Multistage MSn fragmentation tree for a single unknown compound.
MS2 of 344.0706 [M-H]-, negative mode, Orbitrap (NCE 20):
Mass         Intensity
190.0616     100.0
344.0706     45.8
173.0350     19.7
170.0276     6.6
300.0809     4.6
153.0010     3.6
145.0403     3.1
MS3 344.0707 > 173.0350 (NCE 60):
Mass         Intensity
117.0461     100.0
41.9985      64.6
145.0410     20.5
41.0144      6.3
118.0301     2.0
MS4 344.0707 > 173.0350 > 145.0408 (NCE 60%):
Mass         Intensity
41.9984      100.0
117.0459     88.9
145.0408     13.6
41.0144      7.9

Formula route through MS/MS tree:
C16H14N3O4S- -(C7H9NO2S)-> C9H5N2O2- -(CO)-> C8H5N2O-
{"formula": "C16H15N3O4S", "smiles": "O=C(O)CC(NC(=O)Cn1c(=O)[nH]c2ccccc21)c1cccs1"}
